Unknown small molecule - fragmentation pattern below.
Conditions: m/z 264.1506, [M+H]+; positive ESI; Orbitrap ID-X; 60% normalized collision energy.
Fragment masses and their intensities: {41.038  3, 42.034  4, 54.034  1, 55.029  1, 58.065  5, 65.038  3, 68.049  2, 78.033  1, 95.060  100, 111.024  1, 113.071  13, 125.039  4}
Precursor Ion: C14H19FN3O+
Fragments: 125.039 C7H6FO+, 95.060 C5H7N2+, 58.065 C3H8N+, 42.034 C2H4N+, 41.038 C3H5+
Formula: C14H18FN3O
Smiles: Cc1cc(CNC(C)COc2ccc(F)cc2)n[nH]1
